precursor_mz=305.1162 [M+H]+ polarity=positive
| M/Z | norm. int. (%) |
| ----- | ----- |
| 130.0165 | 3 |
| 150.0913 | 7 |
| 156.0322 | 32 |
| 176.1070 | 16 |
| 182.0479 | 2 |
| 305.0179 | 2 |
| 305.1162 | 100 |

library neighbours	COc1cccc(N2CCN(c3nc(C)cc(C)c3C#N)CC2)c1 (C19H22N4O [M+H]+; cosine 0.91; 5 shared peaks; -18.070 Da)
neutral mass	304.1091
formula	C15H17ClN4O
groups	methoxy; aniline nitrogen; benzene ring; piperazine; pyrimidine; aryl chloride
smiles	O(C)c1cccc(N2CCN(c3ncc(Cl)cn3)CC2)c1
instrument	Orbitrap ID-X
collision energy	NCE 20%
